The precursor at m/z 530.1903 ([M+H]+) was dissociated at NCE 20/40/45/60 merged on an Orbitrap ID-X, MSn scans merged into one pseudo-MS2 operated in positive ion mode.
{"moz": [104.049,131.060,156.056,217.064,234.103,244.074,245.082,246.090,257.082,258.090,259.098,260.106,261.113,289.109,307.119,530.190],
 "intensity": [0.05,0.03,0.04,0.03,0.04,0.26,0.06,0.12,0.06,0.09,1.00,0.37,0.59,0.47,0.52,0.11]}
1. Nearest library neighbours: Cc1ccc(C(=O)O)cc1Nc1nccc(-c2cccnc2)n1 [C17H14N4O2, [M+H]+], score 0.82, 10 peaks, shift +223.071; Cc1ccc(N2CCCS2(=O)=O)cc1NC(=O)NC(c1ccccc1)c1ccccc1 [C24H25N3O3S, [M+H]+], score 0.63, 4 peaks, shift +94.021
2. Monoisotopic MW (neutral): 529.1838
3. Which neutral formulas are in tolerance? C23H32ClN3O9 (+0.6 ppm), C31H21F2N7 (+0.7 ppm), C28H22F3N7O (-1.5 ppm), C17H37Cl2N3O11 (+4.7 ppm), C20H31F4N5O3S2 (+4.9 ppm); 215 CHNOPSFCl formulas within 5 ppm
4. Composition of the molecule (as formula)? C28H22F3N7O
5. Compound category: Benzenoids > Benzene and substituted derivatives > Anilides
6. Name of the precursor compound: Nilotinib
7. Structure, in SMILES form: Cc1cn(-c2cc(NC(=O)c3ccc(C)c(Nc4nccc(-c5cccnc5)n4)c3)cc(C(F)(F)F)c2)cn1
